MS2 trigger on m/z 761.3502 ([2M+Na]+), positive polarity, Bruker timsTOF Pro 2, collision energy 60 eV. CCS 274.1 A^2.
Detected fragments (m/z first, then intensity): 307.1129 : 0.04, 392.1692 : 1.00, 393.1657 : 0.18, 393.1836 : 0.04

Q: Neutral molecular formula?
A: C19H23N5O3
Q: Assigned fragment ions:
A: 392.1692 C19H23N5NaO3+
